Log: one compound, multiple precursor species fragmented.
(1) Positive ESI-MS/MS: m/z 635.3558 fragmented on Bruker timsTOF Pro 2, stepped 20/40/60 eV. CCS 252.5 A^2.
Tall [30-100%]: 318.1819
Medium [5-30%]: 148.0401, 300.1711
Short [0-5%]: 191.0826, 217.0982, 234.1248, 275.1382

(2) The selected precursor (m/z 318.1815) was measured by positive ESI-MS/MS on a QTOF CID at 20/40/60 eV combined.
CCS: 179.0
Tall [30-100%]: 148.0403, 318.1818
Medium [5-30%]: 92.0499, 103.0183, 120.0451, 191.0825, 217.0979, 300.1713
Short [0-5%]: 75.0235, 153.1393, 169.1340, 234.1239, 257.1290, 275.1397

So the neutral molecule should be 317.1743 from 635.3558 as [2M+H]+; 317.1742 from 318.1815 as [M+H]+.
FORMULA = C17H23N3O3
FRAGMENTS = from the [M+H]+ precursor, 300.1713 C17H22N3O2+; 148.0403 C8H6NO2+; 120.0451 C7H6NO+; 103.0183 C7H3O+; 92.0499 C6H6N+
SMILES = NC(=O)c1cccc(C(=O)N2CCN(C3CCCC3O)CC2)c1
NAME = 3-[4-(2-hydroxycyclopentyl)piperazine-1-carbonyl]benzamide
